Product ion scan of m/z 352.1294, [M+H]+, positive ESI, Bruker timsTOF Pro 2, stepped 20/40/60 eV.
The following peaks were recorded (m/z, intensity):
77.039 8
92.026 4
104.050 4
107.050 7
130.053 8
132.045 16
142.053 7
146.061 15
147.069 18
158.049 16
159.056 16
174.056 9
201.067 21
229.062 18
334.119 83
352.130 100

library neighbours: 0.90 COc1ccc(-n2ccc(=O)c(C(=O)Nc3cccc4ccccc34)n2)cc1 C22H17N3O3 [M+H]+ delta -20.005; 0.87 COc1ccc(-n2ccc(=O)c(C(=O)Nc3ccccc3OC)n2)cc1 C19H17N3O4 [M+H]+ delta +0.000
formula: C19H17N3O4
fragments: 334.119 C19H16N3O3+, 229.062 C12H9N2O3+, 201.067 C11H9N2O2+, 159.056 C9H7N2O+, 158.049 C9H6N2O+, 132.045 C8H6NO+, 107.050 C7H7O+, 77.039 C6H5+
diagnostic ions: 77.039 = phenyl
smiles: COc1ccc(NC(=O)c2nn(-c3ccc(OC)cc3)ccc2=O)cc1
